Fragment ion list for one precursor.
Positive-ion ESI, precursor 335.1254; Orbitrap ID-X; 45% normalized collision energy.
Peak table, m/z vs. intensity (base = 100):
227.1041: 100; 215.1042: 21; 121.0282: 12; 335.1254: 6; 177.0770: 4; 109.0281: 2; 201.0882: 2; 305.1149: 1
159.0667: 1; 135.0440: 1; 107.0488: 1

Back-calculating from [M+H]+, 335.1254 - 1.0073 yields a neutral mass of 334.1181 Da.
41 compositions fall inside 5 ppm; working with C17H14N6O2 (+0.9 ppm; RDBE 14).
Major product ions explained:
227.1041 C11H11N6+, loss of C6H4O2
215.1042 C10H11N6+, loss of C7H4O2
121.0282 C7H5O2+, loss of C10H10N6
Possible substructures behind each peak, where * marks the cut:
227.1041 *CC(*)c1nc2nccc(-c3ccnn3C)n2n1
215.1042 *C(*)c1nc2nccc(-c3ccnn3C)n2n1
121.0282 *COc1ccccc1O*
Hit: 2-(2,3-dihydro-1,4-benzodioxin-2-yl)-7-(1-methyl-1H-pyrazol-5-yl)[1,2,4]triazolo[1,5-a]pyrimidine, C17H14N6O2, Cn1nccc1-c1ccnc2nc(C3COc4ccccc4O3)nn12
Stereo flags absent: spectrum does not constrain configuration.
